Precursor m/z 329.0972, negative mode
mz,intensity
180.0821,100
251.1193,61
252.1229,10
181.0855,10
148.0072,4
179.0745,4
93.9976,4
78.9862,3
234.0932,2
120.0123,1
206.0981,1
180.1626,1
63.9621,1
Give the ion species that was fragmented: [M-H]-
Formula: C17H18N2O3S
Molecule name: N-(9H-fluoren-2-yl)-2-methanesulfonamidopropanamide
Tentative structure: CC(NS(C)(=O)=O)C(=O)Nc1ccc2c(c1)Cc1ccccc1-2
MS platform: Bruker timsTOF Pro 2
Energy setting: 40 eV
CCS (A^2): 183.4
